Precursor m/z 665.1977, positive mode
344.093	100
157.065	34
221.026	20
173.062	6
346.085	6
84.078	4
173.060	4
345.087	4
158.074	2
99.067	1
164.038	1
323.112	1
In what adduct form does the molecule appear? [2M+Na]+. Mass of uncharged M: 321.1035. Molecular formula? C16H19NO4S. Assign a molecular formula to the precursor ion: C32H38N2NaO8S2+. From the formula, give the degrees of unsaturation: 8. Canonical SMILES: COc1ccc(S(=O)(=O)NCC2CCCO2)c2ccccc12. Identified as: 4-methoxy-N-[(oxolan-2-yl)methyl]naphthalene-1-sulfonamide. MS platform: Bruker timsTOF Pro 2. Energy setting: 60 eV. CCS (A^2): 257.1.
